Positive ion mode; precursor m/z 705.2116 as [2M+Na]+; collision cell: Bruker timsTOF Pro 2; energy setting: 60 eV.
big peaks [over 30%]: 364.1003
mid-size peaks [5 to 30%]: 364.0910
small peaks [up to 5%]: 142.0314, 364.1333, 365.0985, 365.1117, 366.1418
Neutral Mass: 341.1100
Formula: C14H14F3N5O2
Precursor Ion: C28H28F6N10NaO4+
